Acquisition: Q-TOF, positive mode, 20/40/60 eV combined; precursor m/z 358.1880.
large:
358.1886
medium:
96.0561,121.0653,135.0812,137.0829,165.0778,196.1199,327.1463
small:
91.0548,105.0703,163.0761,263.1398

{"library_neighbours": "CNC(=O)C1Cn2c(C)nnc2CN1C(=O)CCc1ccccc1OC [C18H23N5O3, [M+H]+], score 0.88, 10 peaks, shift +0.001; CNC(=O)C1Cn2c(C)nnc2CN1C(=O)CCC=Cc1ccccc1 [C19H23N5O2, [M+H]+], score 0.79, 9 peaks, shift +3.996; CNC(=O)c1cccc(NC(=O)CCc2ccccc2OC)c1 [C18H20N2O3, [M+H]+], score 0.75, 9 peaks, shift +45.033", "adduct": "[M+H]+", "neutral_mass": "357.1801", "formula": "C18H23N5O3", "diagnostic_ions": "91.0548 = benzyl/tropylium", "smiles": "C(CC(=O)N1Cc2nnc(C)n2CC1C(=O)NC)c1cccc(OC)c1", "name": "7-[3-(3-methoxyphenyl)propanoyl]-N,3-dimethyl-5H,6H,7H,8H-[1,2,4]triazolo[4,3-a]pyrazine-6-carboxamide"}
